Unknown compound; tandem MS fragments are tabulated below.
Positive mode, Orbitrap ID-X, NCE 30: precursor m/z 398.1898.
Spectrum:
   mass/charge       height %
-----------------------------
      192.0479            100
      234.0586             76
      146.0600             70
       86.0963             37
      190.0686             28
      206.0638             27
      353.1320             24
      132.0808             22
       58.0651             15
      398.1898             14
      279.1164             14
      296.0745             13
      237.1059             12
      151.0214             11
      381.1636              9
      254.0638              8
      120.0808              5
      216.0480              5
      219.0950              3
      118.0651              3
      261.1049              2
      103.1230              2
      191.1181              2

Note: [M+H]+ assumed; M = 398.1898 - 1.0073 = 397.1825 Da.
5 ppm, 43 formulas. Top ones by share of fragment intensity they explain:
C22H27N3O2S +0.3 ppm, 99%
C14H23N9O5 +0.8 ppm, 99%
C19H28FN3O3S -2.6 ppm, 90%
C20H32NO3PS -3.8 ppm, 82%
C21H32ClNO2S -4.3 ppm, 81%
Tied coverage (C22H27N3O2S / C14H23N9O5). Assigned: C22H27N3O2S | +0.3 ppm | RDBE 11
Working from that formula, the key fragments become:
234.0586 C12H12NO2S+, loss of C10H16N2
192.0479 C10H10NOS+, loss of C12H18N2O
190.0686 C11H12NS+, loss of C11H16N2O2
146.0600 C9H8NO+, loss of C13H20N2OS
86.0963 C5H12N+, loss of C17H16N2O2S
Substructure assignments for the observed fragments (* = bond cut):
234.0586 *C(=O)CSc1ccccc1C(=O)NCC(*)C
192.0479 *SCC(=O)N1CCc2ccccc21
146.0600 *C(=O)N1CCc2ccccc21
86.0963 *CC(C)NCC
Conclusion: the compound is CCNC(C)CNC(=O)c1ccccc1SCC(=O)N1CCc2ccccc21, formula C22H27N3O2S.
